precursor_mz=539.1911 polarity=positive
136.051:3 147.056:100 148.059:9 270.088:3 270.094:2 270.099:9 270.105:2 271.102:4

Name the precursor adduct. [2M+H]+
What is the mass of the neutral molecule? 269.0913
What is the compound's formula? C13H11N5O2
Q: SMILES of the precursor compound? C(=O)(NCc1ccc2[nH]c(=O)[nH]c2c1)c1cnccn1
Identify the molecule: N-[(2-oxo-2,3-dihydro-1H-1,3-benzodiazol-5-yl)methyl]pyrazine-2-carboxamide
Instrument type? Bruker timsTOF Pro 2
Collision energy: 40 eV
Collision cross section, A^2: 223.9
